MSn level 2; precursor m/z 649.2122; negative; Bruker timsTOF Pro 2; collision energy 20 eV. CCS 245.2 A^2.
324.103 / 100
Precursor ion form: [2M-H]-. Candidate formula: C14H19N3O4S.
